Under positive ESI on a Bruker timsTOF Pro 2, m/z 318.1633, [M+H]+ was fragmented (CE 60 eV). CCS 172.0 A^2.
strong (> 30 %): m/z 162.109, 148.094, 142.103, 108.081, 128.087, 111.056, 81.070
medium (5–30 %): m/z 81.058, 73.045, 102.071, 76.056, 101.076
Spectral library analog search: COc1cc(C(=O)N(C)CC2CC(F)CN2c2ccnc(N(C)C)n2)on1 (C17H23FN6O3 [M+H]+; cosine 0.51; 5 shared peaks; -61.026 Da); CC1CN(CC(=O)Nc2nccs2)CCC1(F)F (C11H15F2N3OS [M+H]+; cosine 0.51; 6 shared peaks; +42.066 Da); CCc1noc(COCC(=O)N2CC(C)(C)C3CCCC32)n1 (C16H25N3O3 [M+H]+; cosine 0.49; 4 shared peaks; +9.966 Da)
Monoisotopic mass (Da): 317.1551
Give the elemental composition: C14H21F2N3O3
Formula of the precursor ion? C14H22F2N3O3+
Identify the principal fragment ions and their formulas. 162.109 C8H14F2N+, 148.094 C7H12F2N+, 142.103 C8H13FN+, 128.087 C7H11FN+, 108.081 C7H10N+
Substructure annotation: amide; piperidine
Canonical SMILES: CCc1noc(COCC(=O)N2CC(C)C(F)(F)C(C)C2)n1
Name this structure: 1-(4,4-difluoro-3,5-dimethylpiperidin-1-yl)-2-[(3-ethyl-1,2,4-oxadiazol-5-yl)methoxy]ethan-1-one
